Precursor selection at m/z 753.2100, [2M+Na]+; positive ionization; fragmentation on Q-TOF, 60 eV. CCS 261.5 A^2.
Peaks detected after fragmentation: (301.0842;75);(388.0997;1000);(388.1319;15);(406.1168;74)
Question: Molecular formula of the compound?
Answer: C16H14F3N5O2
Question: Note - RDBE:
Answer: 11
